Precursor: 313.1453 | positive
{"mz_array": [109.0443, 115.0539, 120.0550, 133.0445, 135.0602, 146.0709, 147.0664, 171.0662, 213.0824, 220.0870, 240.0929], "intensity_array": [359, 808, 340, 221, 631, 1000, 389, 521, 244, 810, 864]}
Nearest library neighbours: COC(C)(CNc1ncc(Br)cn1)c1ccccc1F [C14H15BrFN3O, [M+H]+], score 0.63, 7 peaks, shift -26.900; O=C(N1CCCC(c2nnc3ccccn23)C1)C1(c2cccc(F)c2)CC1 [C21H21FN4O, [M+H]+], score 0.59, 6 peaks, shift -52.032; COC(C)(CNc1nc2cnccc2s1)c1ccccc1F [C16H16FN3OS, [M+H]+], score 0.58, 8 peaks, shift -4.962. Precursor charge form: [M+H]+. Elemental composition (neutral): C17H17FN4O. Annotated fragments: 171.0662 C9H7N4+; 147.0664 C7H7N4+; 135.0602 C9H8F+; 133.0445 C9H6F+; 115.0539 C9H7+; 109.0443 C7H6F+. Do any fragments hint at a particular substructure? 109.0443 = fluorobenzyl. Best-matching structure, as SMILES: COC(C)(CNc1ncnc2ncccc12)c1ccccc1F. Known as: N-[2-(2-Fluorophenyl)-2-methoxypropyl]pyrido[2,3-d]pyrimidin-4-amine. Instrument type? Orbitrap ID-X. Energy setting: 60% (normalized).
